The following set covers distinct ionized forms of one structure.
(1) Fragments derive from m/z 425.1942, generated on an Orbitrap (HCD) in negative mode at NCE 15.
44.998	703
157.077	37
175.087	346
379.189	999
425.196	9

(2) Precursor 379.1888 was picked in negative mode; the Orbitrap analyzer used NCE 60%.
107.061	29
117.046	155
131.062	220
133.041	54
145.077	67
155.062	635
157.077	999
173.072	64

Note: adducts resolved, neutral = 380.1960 from 425.1942 as [M+HCOO]-, 380.1961 from 379.1888 as [M-H]-.
Question: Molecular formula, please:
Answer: C20H24N6O2
Question: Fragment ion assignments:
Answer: from the [M+HCOO]- precursor, 379.189 C20H23N6O2-; 175.087 C10H11N2O-; 157.077 C10H9N2-
Question: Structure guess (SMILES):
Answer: O=C(Nc1ccccc1N1CCCC1=O)NC1CCCN(c2ncccn2)C1
